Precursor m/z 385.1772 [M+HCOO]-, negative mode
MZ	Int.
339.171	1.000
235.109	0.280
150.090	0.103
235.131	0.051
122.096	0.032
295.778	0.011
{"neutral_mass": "340.1787", "formula": "C20H24N2O3", "groups": "amide; alcohol; benzene ring; pyridine; pyrrolidine", "smiles": "CC(C)Cc1cc(C(=O)N2CC(O)CC2c2ccccc2)cc(O)n1", "instrument": "Bruker timsTOF Pro 2", "collision_energy": "20/40/60 eV combined", "ccs": "272.0"}
